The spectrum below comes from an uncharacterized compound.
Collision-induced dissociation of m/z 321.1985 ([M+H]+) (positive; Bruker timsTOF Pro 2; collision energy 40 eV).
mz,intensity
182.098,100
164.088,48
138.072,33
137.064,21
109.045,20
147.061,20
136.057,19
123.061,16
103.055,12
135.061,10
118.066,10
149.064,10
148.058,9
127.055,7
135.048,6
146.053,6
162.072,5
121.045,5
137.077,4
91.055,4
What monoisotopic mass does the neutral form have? 320.1900
Formula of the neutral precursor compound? C18H25FN2O2
What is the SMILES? CCC1(CNC(=O)N2CCOC(c3cccc(F)c3)C2)CCC1
